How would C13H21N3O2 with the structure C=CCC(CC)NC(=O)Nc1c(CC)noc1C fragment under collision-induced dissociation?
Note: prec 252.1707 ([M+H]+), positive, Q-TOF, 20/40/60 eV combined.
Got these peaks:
72.044 (28)
83.086 (5)
100.112 (3)
110.060 (2)
113.071 (100)
155.082 (5)
170.092 (3)
210.125 (14)
252.171 (78)
Ion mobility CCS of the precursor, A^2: 157.8
